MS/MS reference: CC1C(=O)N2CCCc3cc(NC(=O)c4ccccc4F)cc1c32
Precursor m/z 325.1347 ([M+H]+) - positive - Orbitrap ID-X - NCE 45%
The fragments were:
INTENSE, > 30 %	123.0241 [C7H4FO+]; 186.0914 [C12H12NO+]
MODERATE, 5–30 %	185.1075 [C12H13N2+]; 201.1024 [C12H13N2O+]; 202.1101 [C12H14N2O+]; 204.1021; 269.1089 [C16H14FN2O+]; 307.1245 [C19H16FN2O+]; 325.1348 [C19H18FN2O2+]
FAINT, ≤ 5 %	136.0869; 148.0758; 158.0964 [C11H12N+]; 176.0708; 176.1073; 189.0785; 211.0870 [C13H11N2O+]; 251.0980 [C16H12FN2+]; 297.1038 [C17H14FN2O2+]; 297.1402 [C18H18FN2O+]; 310.1114 [C18H15FN2O2+]
